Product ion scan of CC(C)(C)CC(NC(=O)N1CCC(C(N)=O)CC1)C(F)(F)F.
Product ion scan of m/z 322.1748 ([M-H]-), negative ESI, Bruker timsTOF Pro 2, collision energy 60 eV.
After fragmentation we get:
-----
68.9974: 11.6%
125.0713: 26.4%
127.0874: 100.0%
-----
CCS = 172.1
